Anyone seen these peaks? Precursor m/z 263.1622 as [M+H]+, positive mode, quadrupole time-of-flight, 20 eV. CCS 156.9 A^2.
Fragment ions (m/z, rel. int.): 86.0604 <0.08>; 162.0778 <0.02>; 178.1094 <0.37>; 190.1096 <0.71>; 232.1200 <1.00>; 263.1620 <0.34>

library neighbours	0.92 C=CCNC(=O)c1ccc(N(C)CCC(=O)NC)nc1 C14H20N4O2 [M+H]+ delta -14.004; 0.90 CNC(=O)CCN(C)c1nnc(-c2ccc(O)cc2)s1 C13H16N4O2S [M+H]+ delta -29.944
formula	C12H18N6O
fragments	232.1200 C11H14N5O+, 190.1096 C9H12N5+, 178.1094 C8H12N5+, 86.0604 C4H8NO+
groups	amide, imidazole, pyrimidine
smiles	CCN(CCC(=O)NC)c1ncnc2c1ncn2C
